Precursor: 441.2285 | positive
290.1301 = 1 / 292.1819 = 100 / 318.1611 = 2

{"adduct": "[M+H]+", "formula": "C24H29FN4O3", "smiles": "COc1ccc(NC(=O)N2CCCN(C3CCN(Cc4ccc(F)cc4)C3=O)CC2)cc1", "name": "4-{1-[(4-FLUOROPHENYL)METHYL]-2-OXOPYRROLIDIN-3-YL}-N-(4-METHOXYPHENYL)-1,4-DIAZEPANE-1-CARBOXAMIDE", "instrument": "Orbitrap ID-X", "collision_energy": "NCE 20%"}
